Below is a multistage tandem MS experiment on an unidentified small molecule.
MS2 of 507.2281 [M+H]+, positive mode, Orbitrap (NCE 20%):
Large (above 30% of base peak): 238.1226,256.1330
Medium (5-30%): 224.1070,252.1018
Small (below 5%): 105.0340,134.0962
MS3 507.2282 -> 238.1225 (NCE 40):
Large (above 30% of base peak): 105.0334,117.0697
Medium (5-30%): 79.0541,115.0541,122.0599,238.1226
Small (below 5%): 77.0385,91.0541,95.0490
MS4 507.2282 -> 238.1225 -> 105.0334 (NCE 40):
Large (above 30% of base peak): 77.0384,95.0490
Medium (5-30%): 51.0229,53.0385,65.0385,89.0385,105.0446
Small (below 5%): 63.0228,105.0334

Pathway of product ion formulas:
C32H31N2O4+ -(C16H15NO3)-> C16H16NO+ -(C9H11N)-> C7H5O+
Q: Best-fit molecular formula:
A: C32H30N2O4
Q: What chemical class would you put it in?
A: Organic acids and derivatives > Carboxylic acids and derivatives
Q: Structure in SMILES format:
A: O=C(NC(COC(=O)C(Cc1ccccc1)NC(=O)c1ccccc1)Cc1ccccc1)c1ccccc1
Q: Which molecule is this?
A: Asperphenamate
Q: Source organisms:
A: Penicillium spathulatum, Begonia nantoensis, Penicillium megasporum and 2 more
